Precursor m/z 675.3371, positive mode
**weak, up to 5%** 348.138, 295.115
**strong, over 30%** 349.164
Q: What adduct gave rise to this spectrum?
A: [2M+Na]+
Q: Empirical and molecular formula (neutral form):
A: C18H22N4O2
Q: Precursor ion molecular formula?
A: C36H44N8NaO4+
Q: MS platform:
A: Bruker timsTOF Pro 2
Q: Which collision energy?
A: 60 eV
Q: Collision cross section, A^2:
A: 257.5
